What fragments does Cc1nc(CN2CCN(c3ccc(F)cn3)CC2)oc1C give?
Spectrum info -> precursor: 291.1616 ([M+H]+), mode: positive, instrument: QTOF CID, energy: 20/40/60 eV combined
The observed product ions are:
# mz|Intensity [%]|annotation
96.025|24|C5H3FN+
110.061|69|C6H8NO+
123.037|6|C6H4FN2+
137.052|12|C7H6FN2+
139.067|57|C7H8FN2+
164.063|6|C8H7FN3+
165.083|53|C9H10FN2+
179.086|12|
180.093|6|C9H11FN3+
182.109|20|C9H13FN3+
194.110|100|C10H13FN3+
291.162|57|C15H20FN4O+
